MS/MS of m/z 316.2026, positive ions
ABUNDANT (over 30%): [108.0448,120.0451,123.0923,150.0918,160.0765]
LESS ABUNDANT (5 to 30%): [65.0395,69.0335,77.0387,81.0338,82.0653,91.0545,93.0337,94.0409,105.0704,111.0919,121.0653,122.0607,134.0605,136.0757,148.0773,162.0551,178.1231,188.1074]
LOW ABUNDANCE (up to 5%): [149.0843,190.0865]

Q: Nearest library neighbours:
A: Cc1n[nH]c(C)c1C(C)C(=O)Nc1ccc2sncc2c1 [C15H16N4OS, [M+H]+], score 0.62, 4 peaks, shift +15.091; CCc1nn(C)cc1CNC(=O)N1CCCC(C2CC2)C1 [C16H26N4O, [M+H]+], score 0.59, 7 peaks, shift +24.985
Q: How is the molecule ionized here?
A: [M+H]+
Q: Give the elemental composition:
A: C18H25N3O2
Q: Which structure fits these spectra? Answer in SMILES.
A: C(C)(Cn1nc(C)c(C)c1C)C(=O)Nc1ccc(OCC)cc1
Q: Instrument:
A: Bruker timsTOF Pro 2
Q: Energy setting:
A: 60 eV
Q: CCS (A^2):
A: 184.9
